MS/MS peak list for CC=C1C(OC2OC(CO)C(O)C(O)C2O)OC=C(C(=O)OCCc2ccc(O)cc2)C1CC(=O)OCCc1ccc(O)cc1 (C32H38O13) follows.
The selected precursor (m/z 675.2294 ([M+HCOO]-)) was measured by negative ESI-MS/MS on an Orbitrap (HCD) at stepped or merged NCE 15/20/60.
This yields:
{"peaks": [[69.0342, 100], [87.0084, 63], [113.0241, 52], [467.1690, 45], [259.0961, 38], [139.0034, 36], [397.1270, 36], [111.0085, 24], [59.0135, 20], [207.0654, 19], [95.0135, 14], [68.9978, 14], [629.2214, 13], [137.0605, 13], [121.0656, 10], [123.0448, 7]]}
